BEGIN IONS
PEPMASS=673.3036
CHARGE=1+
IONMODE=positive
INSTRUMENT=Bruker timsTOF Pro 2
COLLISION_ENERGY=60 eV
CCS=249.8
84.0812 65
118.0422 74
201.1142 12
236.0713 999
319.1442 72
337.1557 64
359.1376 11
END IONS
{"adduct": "[2M+H]+", "neutral_mass": "336.1474", "formula": "C20H20N2O3", "smiles": "N#Cc1cccc(OCc2cccc(C(=O)N3CCCC(O)C3)c2)c1", "name": "3-{[3-(3-hydroxypiperidine-1-carbonyl)phenyl]methoxy}benzonitrile"}
